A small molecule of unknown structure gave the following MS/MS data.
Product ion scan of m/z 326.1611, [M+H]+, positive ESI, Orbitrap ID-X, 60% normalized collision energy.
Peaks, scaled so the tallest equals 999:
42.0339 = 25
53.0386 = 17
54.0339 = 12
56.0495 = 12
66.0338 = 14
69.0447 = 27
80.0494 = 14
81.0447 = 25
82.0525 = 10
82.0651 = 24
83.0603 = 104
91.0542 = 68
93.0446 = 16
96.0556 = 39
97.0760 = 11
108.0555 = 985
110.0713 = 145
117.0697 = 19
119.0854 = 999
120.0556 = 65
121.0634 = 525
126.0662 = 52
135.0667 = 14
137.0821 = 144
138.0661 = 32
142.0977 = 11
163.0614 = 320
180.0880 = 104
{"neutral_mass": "325.1539", "precursor_ion": "C17H20N5O2+", "formula": "C17H19N5O2", "smiles": "Cc1cc(-c2nnc(NC(=O)Cc3ccc(C)c(C)c3)o2)n(C)n1"}
